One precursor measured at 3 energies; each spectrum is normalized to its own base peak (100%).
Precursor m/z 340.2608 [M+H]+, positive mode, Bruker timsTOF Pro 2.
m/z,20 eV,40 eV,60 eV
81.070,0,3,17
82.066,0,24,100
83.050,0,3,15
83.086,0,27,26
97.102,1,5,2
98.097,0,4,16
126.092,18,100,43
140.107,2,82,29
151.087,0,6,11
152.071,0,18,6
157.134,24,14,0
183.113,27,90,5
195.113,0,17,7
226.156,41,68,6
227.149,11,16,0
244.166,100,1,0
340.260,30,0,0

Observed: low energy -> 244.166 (C11H22N3O3+) base peak; high energy -> 82.066 (C5H8N+) base peak.
1. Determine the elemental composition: C18H33N3O3
2. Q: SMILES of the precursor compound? O=C(CC1CCN(C(=O)NCCOC2CCCCC2C)CC1)NC
